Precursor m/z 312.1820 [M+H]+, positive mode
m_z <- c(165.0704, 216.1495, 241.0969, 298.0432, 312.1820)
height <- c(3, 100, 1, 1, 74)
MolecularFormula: C17H21N5O
In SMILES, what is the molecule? O=c1ccncn1CC1CCN(c2ncnc3c2CCC3)CC1
MS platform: Orbitrap ID-X
Which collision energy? NCE 20%
